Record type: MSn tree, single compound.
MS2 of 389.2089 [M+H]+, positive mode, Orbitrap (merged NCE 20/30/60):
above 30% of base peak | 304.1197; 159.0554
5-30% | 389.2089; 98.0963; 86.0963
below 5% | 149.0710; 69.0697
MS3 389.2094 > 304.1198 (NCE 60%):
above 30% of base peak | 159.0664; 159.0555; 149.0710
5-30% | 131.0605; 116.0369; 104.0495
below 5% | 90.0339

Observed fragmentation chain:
C22H25N6O+ -(C5H11N)-> C17H14N5O+
{"formula": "C22H24N6O", "smiles": "CC1CCCN1Cc1nc2ccc(NC(=O)c3ccc4c(cnn4C)c3)cc2[nH]1"}
